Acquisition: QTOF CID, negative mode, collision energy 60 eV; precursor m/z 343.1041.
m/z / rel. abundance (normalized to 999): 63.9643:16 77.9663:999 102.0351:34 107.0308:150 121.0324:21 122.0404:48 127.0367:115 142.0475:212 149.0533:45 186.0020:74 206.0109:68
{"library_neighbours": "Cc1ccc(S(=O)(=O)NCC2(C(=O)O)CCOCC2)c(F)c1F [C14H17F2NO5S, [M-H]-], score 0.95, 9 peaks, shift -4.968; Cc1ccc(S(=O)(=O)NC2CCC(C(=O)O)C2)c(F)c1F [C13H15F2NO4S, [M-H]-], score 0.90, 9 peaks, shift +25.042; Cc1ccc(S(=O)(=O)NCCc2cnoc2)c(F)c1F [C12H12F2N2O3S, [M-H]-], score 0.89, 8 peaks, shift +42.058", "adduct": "[M-H]-", "candidate_formulas": "C14H18F2N4O2S (-1.4 ppm), C11H19F3N4O3S (-4.7 ppm), C14H15F3N4O3 (+5.1 ppm), C12H20N6O2S2 (+7.2 ppm), C15H21ClN2O5 (-7.3 ppm); 80 CHNOPSFCl formulas within 10 ppm", "formula": "C14H18F2N4O2S", "groups": "sulfonamide, benzene ring, aryl fluoride", "smiles": "Cc1nnc(C(NS(=O)(=O)c2cc(F)c(C)cc2F)C(C)C)[nH]1"}
